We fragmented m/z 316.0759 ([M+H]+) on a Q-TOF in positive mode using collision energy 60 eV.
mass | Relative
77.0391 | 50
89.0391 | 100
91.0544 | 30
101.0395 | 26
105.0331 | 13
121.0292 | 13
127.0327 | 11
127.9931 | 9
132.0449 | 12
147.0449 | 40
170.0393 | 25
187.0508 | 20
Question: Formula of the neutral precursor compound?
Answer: C15H13N3O3S
Question: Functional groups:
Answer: amide; benzene ring
Question: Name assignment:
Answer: 4-oxo-N-[5-(propan-2-yl)-1,3,4-thiadiazol-2-yl]-4H-chromene-2-carboxamide
Question: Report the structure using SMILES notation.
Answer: c1c(C(=O)Nc2nnc(C(C)C)s2)oc2ccccc2c1=O
